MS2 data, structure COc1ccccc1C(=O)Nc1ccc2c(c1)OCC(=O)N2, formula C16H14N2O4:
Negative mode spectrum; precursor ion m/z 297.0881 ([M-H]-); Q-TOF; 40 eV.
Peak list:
intense [> 30 %]	161.0349 162.0432 189.0300
moderate [5–30 %]	92.0570 120.0307 132.0321 133.0399 148.0288 148.0383 237.0671 253.0623 255.0759
faint [≤ 5 %]	107.0352 132.0454 134.0236 186.0530 281.0553
CCS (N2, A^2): 171.9
